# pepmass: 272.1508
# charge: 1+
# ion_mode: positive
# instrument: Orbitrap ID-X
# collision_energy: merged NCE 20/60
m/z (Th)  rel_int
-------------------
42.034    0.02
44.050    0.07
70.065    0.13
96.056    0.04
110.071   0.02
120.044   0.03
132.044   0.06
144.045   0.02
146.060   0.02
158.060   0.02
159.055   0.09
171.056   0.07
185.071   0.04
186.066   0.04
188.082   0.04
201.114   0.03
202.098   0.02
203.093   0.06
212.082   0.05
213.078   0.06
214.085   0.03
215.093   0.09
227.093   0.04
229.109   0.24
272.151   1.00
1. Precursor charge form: [M+H]+
2. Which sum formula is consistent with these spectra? C14H17N5O
3. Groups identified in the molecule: phenol, secondary amine, aniline nitrogen, benzene ring, piperazine
4. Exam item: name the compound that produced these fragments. SMARCA-BD ligand 1 for Protac
5. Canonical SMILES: Nc1nnc(-c2ccccc2O)cc1N1CCNCC1
